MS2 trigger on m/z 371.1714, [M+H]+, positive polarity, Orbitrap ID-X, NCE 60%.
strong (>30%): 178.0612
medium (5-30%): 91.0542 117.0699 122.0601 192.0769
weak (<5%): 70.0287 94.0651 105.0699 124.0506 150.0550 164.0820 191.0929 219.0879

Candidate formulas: C19H22N4O4 (0.0 ppm), C17H30ClF2O2P (+0.3 ppm), C12H22N10O2S (-1.8 ppm), C19H25ClF2N2O (+4.8 ppm), C18H27ClN2O4 (-4.9 ppm); 39 CHNOPSFCl formulas within 5 ppm
So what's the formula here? C19H22N4O4
Top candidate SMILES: Cc1[nH]c2cc(=O)[nH]n2c(=O)c1CCC(=O)NC(CO)Cc1ccccc1
Which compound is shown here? N-(1-benzyl-2-hydroxy-ethyl)-3-(5-methyl-2,7-dioxo-1,4-dihydropyrazolo[1,5-a]pyrimidin-6-yl)propanamide
